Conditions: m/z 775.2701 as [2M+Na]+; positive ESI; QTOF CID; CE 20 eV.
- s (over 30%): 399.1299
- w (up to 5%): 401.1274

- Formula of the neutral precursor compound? C20H19F3N2O2
